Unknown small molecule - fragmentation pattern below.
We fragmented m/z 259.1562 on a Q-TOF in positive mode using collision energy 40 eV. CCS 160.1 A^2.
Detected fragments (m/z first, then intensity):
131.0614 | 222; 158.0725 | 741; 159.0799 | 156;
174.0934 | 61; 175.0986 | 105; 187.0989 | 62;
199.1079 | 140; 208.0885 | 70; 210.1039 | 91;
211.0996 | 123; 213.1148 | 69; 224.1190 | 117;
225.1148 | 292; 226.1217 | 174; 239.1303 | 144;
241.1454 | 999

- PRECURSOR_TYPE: [M+H]+
- Composition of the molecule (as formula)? C14H18N4O
- Structural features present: alcohol, aniline nitrogen, benzene ring, pyrrolidine, pyrimidine
- Top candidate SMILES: CNc1nc(N2CCC(C)(O)C2)nc2ccccc12
